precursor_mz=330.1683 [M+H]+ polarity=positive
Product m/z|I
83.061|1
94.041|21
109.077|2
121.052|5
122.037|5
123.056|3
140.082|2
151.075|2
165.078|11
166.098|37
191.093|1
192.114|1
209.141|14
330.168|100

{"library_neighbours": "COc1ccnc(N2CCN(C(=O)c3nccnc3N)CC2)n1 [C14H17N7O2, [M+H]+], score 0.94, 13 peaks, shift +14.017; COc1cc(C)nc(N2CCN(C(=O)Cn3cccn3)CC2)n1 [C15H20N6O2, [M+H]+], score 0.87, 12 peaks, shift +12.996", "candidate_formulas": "C15H19N7O2 (+3.0 ppm), C11H25ClFN5O3 (-6.0 ppm), C16H28NO2PS (+9.7 ppm); 40 CHNOPSFCl formulas within 10 ppm", "formula": "C15H19N7O2", "precursor_ion": "C15H20N7O2+", "smiles": "COc1cc(C)nc(N2CCN(C(=O)c3nccnc3N)CC2)n1", "instrument": "Bruker timsTOF Pro 2", "collision_energy": "stepped 20/40/60 eV", "ccs": "173.2"}
